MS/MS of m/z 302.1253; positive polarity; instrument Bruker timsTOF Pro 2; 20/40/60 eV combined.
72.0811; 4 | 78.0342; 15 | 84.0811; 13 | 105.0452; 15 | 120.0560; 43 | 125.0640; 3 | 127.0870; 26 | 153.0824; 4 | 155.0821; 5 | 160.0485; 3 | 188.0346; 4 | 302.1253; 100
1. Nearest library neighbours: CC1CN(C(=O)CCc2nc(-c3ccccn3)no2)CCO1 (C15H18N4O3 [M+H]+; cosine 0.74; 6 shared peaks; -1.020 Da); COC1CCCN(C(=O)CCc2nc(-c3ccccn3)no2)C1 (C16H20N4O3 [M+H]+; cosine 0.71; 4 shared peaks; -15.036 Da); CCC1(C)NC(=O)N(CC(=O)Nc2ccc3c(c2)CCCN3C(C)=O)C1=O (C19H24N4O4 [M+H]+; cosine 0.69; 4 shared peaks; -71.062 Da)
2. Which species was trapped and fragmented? [M+H]+
3. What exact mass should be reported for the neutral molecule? 301.1175
4. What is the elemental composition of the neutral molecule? C14H15N5O3
5. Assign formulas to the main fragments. 155.0821 C7H11N2O2+; 127.0870 C6H11N2O+; 120.0560 C6H6N3+; 84.0811 C5H10N+; 78.0342 C5H4N+; 72.0811 C4H10N+
6. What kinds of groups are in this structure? imide; urea; pyridine
7. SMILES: CCCC1NC(=O)N(Cc2nc(-c3ccccn3)no2)C1=O
8. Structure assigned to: 5-propyl-3-{[3-(pyridin-2-yl)-1,2,4-oxadiazol-5-yl]methyl}imidazolidine-2,4-dione
